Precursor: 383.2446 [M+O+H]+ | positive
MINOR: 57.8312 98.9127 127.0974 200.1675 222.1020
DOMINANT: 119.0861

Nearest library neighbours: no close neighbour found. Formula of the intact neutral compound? C22H30N4O. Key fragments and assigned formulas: 119.0861 C9H11+. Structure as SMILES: Cc1ccc(CN2CC(CNC(=O)C3CC3)C(c3cncn3C)C2)c(C)c1. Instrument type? Bruker timsTOF Pro 2. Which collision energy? 40 eV. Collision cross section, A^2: 203.6.
